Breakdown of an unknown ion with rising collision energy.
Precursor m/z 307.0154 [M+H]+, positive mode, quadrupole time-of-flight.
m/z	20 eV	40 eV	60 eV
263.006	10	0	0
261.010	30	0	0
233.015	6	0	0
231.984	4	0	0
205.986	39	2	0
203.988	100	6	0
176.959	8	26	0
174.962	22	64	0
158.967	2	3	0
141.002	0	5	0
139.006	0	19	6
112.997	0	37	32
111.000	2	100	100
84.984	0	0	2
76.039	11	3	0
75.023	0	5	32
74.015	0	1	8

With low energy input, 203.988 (C7H7ClNO2S+) is the prominent product ion; with high energy input, 111.000 (C6H4Cl+) is.
Q: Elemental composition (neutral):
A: C10H11ClN2O5S
Q: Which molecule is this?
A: 2-[2-(2-chlorobenzenesulfonamido)acetamido]acetic acid
Q: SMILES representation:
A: O=C(O)CNC(=O)CNS(=O)(=O)c1ccccc1Cl
